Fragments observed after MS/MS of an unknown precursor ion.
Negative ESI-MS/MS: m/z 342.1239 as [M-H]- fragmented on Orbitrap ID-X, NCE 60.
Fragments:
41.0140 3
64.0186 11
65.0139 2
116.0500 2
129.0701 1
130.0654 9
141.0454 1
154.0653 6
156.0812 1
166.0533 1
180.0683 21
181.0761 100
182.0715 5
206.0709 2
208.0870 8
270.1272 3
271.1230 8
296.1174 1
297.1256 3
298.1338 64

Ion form [M-H]-; neutral M computed as 342.1239 + 1.0073 = 343.1312.
Formula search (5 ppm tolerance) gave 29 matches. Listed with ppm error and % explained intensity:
C11H15F2N9O2 -1.5 ppm, 96%
C21H17N3O2 -2.6 ppm, 100%
C12H19FN7O2P -2.9 ppm, 100%
Tied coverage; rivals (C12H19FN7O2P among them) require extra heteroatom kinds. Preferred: C21H17N3O2, -2.6 ppm, RDBE 15.
Fragment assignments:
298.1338 C20H16N3-, loss of carbon dioxide (CO2)
208.0870 C13H10N3-, loss of C8H6O2
Proposed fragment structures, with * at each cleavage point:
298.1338 *c1cc(-c2ccc(C)cc2)nc2n[nH]c(-c3ccc(C)cc3)c12
Confirmed: Cc1ccc(-c2cc(C(=O)O)c3c(-c4ccc(C)cc4)[nH]nc3n2)cc1 (C21H17N3O2).
